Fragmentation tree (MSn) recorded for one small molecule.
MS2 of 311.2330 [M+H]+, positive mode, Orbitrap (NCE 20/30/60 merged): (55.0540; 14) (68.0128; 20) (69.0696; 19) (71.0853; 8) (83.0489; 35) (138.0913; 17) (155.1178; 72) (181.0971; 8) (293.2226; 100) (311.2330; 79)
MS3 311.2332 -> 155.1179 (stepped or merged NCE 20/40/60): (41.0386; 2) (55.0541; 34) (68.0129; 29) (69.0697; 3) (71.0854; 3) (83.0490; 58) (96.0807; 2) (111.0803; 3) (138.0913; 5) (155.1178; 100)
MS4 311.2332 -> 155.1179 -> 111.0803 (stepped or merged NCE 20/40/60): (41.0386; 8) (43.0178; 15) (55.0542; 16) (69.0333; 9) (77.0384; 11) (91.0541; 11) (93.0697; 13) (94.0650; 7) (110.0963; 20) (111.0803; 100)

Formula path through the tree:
C17H31N2O3+ -(C9H16O2)-> C8H15N2O+ -(CH4N2)-> C7H11O+
{"formula": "C17H30N2O3", "smiles": "CCCCCC(O)CCC(=O)NNC1=CC(=O)CC(C)(C)C1", "name": "N'-(5,5-dimethyl-3-oxocyclohex-1-en-1-yl)-4-hydroxynonanehydrazide"}
